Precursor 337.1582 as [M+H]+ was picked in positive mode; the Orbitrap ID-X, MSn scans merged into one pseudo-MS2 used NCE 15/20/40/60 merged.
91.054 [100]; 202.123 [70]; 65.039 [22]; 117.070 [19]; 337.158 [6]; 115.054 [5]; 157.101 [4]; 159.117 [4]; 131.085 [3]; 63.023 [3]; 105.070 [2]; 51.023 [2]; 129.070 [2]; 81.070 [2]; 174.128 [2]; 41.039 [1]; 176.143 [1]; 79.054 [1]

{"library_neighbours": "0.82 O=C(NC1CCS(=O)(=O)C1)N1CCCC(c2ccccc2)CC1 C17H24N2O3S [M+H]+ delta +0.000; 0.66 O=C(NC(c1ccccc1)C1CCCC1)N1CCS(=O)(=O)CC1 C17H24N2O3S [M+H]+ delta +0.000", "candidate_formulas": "C17H24N2O3S (+0.5 ppm), C10H24N8OS2 (-1.6 ppm), C16H29ClO3S (-5.0 ppm); 24 CHNOPSFCl formulas within 5 ppm", "formula": "C17H24N2O3S", "precursor_ion": "C17H25N2O3S+", "fragments": "202.123 C13H16NO+; 117.070 C9H9+; 115.054 C9H7+; 91.054 C7H7+; 65.039 C5H5+", "diagnostic_ions": "91.054 = benzyl/tropylium", "smiles": "O=C(NC1CCS(=O)(=O)C1)N1CCC(Cc2ccccc2)CC1"}
